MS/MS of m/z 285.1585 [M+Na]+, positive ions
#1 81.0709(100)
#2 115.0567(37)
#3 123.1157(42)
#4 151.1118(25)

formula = C15H22N2O2
smiles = CC(C)=CC1C(C(=O)NCc2cc(C)on2)C1(C)C
instrument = Bruker timsTOF Pro 2
collision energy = 40 eV
